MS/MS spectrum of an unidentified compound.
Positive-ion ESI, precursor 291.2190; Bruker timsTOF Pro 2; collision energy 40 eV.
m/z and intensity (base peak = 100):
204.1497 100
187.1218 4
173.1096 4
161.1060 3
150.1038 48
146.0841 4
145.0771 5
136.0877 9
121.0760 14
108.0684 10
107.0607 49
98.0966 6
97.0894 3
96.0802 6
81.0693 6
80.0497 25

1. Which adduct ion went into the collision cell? [M+H]+
2. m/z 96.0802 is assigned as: C6H10N+
3. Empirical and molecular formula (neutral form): C16H26N4O
4. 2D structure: Nc1cc(CN2CCCCC2CN2CCOCC2)ccn1
